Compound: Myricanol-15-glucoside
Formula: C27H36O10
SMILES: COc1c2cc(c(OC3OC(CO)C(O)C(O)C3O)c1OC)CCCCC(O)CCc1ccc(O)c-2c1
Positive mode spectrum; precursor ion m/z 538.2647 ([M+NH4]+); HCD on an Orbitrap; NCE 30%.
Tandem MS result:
83.0487 10 C5H7O+
85.0281 5 C4H5O2+
137.0594 11
139.0745 5
184.0733 7
199.0752 15
201.1280 5
239.0704 5
241.0858 17
253.0865 6
271.0967 33
277.1223 5 C19H17O2+
281.1535 6 C19H21O2+
285.1122 5
309.1489 52 C20H21O3+
341.1748 100 C21H25O4+
359.1854 7 C21H27O5+
